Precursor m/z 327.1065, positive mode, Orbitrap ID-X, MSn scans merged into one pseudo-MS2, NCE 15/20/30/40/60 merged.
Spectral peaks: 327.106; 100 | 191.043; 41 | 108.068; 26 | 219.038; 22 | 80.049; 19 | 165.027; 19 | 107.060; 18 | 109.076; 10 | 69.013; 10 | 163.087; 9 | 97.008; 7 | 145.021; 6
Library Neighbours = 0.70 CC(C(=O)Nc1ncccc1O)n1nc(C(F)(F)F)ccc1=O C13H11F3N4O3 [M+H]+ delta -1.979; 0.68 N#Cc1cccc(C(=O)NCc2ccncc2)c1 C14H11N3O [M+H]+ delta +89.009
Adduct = [M+H]+
Neutral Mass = 326.0991
Formula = C14H13F3N4O2
Smiles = CC(C(=O)NCc1ccncc1)n1nc(C(F)(F)F)ccc1=O
